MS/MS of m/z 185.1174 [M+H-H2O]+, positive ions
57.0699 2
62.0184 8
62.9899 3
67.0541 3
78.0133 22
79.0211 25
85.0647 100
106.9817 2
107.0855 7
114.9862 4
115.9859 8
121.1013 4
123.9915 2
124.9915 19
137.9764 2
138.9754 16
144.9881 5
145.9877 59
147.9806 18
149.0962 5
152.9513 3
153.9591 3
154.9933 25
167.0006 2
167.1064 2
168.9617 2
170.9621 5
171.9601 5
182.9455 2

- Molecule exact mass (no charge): 202.1205
- Give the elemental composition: C10H18O4
- MS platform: Orbitrap ID-X
- Energy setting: NCE 15
